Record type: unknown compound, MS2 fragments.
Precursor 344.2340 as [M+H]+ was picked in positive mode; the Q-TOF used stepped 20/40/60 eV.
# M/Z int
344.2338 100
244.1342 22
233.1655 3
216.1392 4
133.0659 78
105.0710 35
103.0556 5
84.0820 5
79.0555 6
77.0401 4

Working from [M+H]+: M = 344.2340 - 1.0073 = 343.2267 Da.
Formula: C20H29N3O2, +2.2 ppm, RDBE 8 (one of 21 candidates at 10 ppm).
Fragment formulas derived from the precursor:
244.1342 C15H18NO2+, loss of C5H12N2
233.1655 C14H21N2O+, loss of C6H9NO
216.1392 C14H18NO+, loss of C6H12N2O
133.0659 C9H9O+, loss of C11H21N3O
105.0710 C8H9+, loss of C12H21N3O2
103.0556 C8H7+, loss of C12H23N3O2
84.0820 C5H10N+, loss of C15H20N2O2; tetrahydropyridinium (piperidine type)
79.0555 C6H7+, loss of C14H23N3O2
77.0401 C6H5+, loss of C14H25N3O2; phenyl
Fragmentation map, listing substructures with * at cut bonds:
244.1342 *C(=O)C1CCCN(C(=O)c2cc(C)cc(C)c2)C1
216.1392 *C1CCCN(C(=O)c2cc(C)cc(C)c2)C1
133.0659 *C(=O)c1cc(C)cc(C)c1
105.0710 *c1cc(C)cc(C)c1
It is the C20H29N3O2 compound drawn as Cc1cc(C)cc(C(=O)N2CCCC(C(=O)N3CCCC(N)C3)C2)c1.
